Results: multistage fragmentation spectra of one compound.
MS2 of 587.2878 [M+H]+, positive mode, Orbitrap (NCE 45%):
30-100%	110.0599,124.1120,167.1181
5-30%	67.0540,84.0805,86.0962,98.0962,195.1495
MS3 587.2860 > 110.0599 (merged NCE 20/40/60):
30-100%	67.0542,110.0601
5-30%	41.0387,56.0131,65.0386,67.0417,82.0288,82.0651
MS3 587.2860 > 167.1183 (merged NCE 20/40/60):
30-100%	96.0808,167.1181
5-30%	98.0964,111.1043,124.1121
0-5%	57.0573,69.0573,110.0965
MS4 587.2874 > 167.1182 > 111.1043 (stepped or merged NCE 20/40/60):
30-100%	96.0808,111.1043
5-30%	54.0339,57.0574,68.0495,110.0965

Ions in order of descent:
C33H39N4O6+ -(C27H31N3O5)-> C6H8NO+
C33H39N4O6+ -(C24H24N2O5)-> C9H15N2O+ -(C2H2NO)-> C7H13N+
Question: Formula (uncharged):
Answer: C33H38N4O6
Question: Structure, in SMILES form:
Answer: CCc1c2c(nc3ccc(OC(=O)N4CCC(N5CCCCC5)CC4)cc13)-c1cc3c(c(=O)n1C2)COC(=O)C3(O)CC
Question: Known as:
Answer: irinotecan
